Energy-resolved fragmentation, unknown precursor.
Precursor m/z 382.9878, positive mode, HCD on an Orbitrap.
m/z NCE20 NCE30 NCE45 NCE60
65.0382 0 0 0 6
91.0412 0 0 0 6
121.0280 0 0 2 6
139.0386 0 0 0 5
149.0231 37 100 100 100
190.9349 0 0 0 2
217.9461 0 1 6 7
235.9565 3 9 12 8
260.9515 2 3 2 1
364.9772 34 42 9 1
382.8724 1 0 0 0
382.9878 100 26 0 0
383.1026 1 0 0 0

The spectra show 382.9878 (C14H12IN2O3+) as the strongest signal at low energy, with 149.0231 (C8H5O3+) taking its place at high energy.
adduct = [M+H]+
fragments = 364.9772 C14H10IN2O2+, 149.0231 C8H5O3+
formula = C14H11IN2O3
smiles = c1(C)nc(NC(=O)c2ccc3c(c2)OCO3)ccc1I
